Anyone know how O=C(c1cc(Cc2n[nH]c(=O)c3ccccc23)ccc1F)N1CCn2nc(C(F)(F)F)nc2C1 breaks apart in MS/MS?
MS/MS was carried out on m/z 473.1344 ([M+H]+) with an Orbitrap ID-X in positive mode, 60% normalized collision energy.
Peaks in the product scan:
137.0398=100
281.0721=29
253.0769=28
103.0542=18
261.0656=16
109.0449=14
305.0845=13
233.0709=13
164.0507=11
159.0554=10
130.0289=8
239.0615=8
